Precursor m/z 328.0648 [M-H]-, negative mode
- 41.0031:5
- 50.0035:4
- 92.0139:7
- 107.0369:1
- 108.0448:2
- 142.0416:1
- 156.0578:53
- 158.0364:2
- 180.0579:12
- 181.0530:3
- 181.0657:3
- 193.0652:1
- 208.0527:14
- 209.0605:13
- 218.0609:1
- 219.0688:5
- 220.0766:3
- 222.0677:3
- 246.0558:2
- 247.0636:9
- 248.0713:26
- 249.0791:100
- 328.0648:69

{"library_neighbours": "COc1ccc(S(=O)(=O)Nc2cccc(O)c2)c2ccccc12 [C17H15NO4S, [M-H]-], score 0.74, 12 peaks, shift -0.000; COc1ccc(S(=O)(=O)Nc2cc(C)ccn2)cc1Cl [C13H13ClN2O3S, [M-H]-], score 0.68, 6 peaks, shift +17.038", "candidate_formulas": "C17H15NO4S (-0.3 ppm), C12H13ClF5N3 (+0.8 ppm), C10H10ClF2N9 (+1.5 ppm), C10H9F6N5O (+2.9 ppm); 38 CHNOPSFCl formulas within 5 ppm", "formula": "C17H15NO4S", "precursor_ion": "C17H14NO4S-", "fragments": "156.0578 C11H8O-", "smiles": "COc1ccc2cc(S(=O)(=O)Nc3cccc(O)c3)ccc2c1", "name": "N-(3-hydroxyphenyl)-6-methoxy-2-naphthalenesulfonamide", "instrument": "Orbitrap ID-X, MSn scans merged into one pseudo-MS2", "collision_energy": "merged NCE 20/40/45/60"}
